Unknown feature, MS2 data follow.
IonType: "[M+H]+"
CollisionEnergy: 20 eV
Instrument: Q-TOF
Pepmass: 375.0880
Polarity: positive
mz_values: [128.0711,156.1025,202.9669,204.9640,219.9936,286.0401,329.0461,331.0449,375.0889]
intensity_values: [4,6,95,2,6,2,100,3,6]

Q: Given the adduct [M+H]+, what is the neutral mass? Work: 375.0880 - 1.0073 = 374.0807 Da.
Only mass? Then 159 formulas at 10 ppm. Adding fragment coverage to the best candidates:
C11H17ClF2N4O6 +0.7 ppm, 51%
C8H19F4N4O4PS +1.7 ppm, 97%
C16H20Cl2N2O4 +1.9 ppm, 97%
Tied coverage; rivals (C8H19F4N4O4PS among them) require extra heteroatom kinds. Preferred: C16H20Cl2N2O4, +1.9 ppm, RDBE 7.
Explaining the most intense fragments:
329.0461 C14H15Cl2N2O3+, loss of ethanol (C2H6O)
219.9936 C8H8Cl2NO2+, loss of C8H13NO2
202.9669 C8H5Cl2O2+, loss of C8H16N2O2
156.1025 C8H14NO2+, loss of C8H7Cl2NO2
128.0711 C6H10NO2+, loss of C10H11Cl2NO2
Fragmentation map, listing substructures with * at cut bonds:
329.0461 *C(=O)N1CCC(NC(=O)c2cc(Cl)c(OC)c(Cl)c2)CC1
219.9936 *NC(=O)c1cc(Cl)c(OC)c(Cl)c1
202.9669 *C(=O)c1cc(Cl)c(OC)c(Cl)c1
156.1025 *C1CCN(C(=O)OCC)CC1
Match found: C16H20Cl2N2O4 / CCOC(=O)N1CCC(NC(=O)c2cc(Cl)c(OC)c(Cl)c2)CC1
Closely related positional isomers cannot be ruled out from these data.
